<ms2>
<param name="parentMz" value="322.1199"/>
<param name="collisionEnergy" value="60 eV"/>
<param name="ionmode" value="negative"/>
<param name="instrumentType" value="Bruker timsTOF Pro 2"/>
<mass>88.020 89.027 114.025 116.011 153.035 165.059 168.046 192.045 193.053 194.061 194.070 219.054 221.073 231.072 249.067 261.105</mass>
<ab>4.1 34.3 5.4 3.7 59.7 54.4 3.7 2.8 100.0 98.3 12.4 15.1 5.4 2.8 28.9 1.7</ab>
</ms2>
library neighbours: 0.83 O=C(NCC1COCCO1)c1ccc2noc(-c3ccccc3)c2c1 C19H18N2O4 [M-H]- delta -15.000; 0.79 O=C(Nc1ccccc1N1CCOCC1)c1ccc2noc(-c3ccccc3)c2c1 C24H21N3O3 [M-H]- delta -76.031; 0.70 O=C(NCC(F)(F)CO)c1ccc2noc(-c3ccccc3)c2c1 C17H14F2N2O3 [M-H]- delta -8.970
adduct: [M-H]-
neutral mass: 323.1270
candidate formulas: C18H17N3O3 (+0.6 ppm), C17H22ClNO3 (-5.1 ppm), C9H22N7O2PS (-6.7 ppm); 43 CHNOPSFCl formulas within 10 ppm
formula: C18H17N3O3
rdbe: 12
groups: amide, benzene ring
smiles: NC(=O)CCCNC(=O)c1ccc2noc(-c3ccccc3)c2c1
name: 4-[(3-phenyl-2,1-benzoxazol-5-yl)formamido]butanamide
